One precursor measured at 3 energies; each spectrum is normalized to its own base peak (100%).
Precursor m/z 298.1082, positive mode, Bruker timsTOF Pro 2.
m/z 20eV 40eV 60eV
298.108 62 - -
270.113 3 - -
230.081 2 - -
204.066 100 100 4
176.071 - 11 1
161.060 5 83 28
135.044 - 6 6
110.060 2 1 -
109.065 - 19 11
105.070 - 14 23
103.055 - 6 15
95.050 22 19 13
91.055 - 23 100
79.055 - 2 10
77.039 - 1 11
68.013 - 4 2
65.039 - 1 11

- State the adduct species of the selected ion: [M+H]+
- Neutral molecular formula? C17H15NO4
- Compound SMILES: c1c(C)ccc2oc(C(=O)NC(C)c3ccco3)cc(=O)c12
